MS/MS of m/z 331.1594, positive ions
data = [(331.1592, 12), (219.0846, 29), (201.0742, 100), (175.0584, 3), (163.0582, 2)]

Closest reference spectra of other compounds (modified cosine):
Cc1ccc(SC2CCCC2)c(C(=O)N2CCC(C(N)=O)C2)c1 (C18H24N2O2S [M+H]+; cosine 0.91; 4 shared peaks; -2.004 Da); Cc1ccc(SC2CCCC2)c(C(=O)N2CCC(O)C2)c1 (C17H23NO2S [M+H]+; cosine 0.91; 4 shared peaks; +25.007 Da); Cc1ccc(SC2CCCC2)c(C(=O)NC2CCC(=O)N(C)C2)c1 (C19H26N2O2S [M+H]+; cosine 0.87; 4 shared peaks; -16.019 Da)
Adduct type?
[M+H]+
Candidate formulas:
C9H24ClFN8S (+1.2 ppm), C17H22N4OS (+2.1 ppm), C11H24F2N4O3S (-4.8 ppm); 45 CHNOPSFCl formulas within 10 ppm
Molecular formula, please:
C17H22N4OS
What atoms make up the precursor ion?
C17H23N4OS+
Q: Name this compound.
2-(cyclopentylsulfanyl)-5-methyl-N-[(1-methyl-1H-1,2,4-triazol-5-yl)methyl]benzamide
Structure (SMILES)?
Cc1ccc(SC2CCCC2)c(C(=O)NCc2ncnn2C)c1
Instrument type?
Bruker timsTOF Pro 2
Which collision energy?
20 eV
Collision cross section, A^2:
180.5
